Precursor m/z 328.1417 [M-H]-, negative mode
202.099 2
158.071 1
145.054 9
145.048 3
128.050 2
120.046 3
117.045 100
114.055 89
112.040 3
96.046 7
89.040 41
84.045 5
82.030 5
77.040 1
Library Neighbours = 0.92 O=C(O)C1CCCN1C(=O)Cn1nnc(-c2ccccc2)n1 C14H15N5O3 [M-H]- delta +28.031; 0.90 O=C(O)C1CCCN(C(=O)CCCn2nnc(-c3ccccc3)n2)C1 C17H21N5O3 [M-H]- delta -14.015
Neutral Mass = 329.1488
Formula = C16H19N5O3
Fragments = 145.054 C7H5N4-; 114.055 C5H8NO2-; 96.046 C5H6NO-
Smiles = O=C(O)C1CCN(C(=O)CCCn2nnc(-c3ccccc3)n2)C1
Instrument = Bruker timsTOF Pro 2
Collision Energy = 60 eV
Ccs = 195.0
